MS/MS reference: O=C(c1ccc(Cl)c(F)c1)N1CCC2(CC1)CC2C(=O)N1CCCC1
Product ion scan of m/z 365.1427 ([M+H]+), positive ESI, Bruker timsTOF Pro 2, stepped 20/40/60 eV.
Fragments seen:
peaks = [(72.0815,101,"C4H10N+"),(93.0706,23),(108.9844,22,"C6H2Cl+"),(121.0656,40),(128.9908,258,"C6H3ClF+"),(156.9867,999,"C7H3ClFO+"),(294.0697,142,"C15H14ClFNO2+"),(365.1433,990,"C19H23ClFN2O2+")]
Collision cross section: 184.8
